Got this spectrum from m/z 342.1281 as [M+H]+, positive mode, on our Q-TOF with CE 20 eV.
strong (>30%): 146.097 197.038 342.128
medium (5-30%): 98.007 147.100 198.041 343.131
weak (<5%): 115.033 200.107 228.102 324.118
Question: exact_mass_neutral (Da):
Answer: 341.1198
Question: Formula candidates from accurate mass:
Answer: C12H25Cl2N5S (+0.2 ppm), C18H19N3O2S (+3.0 ppm), C17H21ClFNO3 (+4.2 ppm), C7H19ClF3N7O3 (+5.3 ppm), C12H21ClF5NO2 (+8.0 ppm); 65 CHNOPSFCl formulas within 10 ppm
Question: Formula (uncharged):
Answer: C18H19N3O2S
Question: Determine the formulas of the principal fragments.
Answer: 146.097 C10H12N+; 115.033 C4H7N2S+; 98.007 C4H4NS+
Question: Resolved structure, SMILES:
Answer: O=C(NCc1nccs1)C1CC(=O)N(c2ccc3c(c2)CCC3)C1
Question: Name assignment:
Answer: 1-(2,3-dihydro-1H-inden-5-yl)-5-oxo-N-[(1,3-thiazol-2-yl)methyl]pyrrolidine-3-carboxamide
